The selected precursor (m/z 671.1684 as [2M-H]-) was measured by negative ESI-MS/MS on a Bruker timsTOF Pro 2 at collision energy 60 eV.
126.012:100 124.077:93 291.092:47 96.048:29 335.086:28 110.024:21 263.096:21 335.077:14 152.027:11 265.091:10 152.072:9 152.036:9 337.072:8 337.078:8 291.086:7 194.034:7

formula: C16H17ClN2O4
fragments: 126.012 C6H5ClN-; 124.077 C7H10NO-; 110.024 C5H4NO2-
groups: carboxylic acid, amide, lactam, benzene ring, aryl chloride
smiles: O=C(O)C1CC1C(=O)NC1CCCN(c2ccccc2Cl)C1=O
name: 2-{[1-(2-chlorophenyl)-2-oxopiperidin-3-yl]carbamoyl}cyclopropane-1-carboxylic acid
